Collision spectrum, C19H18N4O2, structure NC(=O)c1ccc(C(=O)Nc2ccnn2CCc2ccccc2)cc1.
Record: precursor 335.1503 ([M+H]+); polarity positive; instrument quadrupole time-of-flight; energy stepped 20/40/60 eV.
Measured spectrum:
m/z (Th):
77.039 79.054 103.018 103.055 105.070 148.040 213.077 231.089 335.151
int:
15.8 14.8 5.1 12.9 100.0 6.7 4.4 5.5 38.0
assignment:
[C6H5+] [C6H7+] [C7H3O+] [C8H7+] [C8H9+] [C8H6NO2+] [C11H9N4O+] [C11H11N4O2+] [C19H19N4O2+]
